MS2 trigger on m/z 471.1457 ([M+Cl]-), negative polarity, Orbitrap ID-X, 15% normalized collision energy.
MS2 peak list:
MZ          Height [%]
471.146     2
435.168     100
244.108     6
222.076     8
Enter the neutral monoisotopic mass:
436.1747
Which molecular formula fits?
C23H24N4O5
Rings/DBs:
14
Name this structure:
ETHYL 3-(2-{3-[2-(METHYLCARBAMOYL)ETHYL]-2-OXO-1,2-DIHYDROQUINOXALIN-1-YL}ACETAMIDO)BENZOATE
Annotation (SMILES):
CCOC(=O)c1cccc(NC(=O)Cn2c(=O)c(CCC(=O)NC)nc3ccccc32)c1
